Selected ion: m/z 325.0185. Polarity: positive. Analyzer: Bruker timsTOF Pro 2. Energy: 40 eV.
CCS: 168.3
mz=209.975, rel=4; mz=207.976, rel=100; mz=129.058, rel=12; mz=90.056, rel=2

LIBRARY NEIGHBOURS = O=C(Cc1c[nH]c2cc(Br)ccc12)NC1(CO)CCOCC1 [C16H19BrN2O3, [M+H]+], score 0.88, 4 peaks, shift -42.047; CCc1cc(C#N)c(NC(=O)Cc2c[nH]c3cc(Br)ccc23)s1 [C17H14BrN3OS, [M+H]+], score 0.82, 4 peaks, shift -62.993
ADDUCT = [M+H]+
FORMULA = C13H13BrN2O3
FRAGMENTS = 207.976 C9H7BrN+, 129.058 C9H7N+
SMILES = COC(=O)CNC(=O)Cc1c[nH]c2cc(Br)ccc12
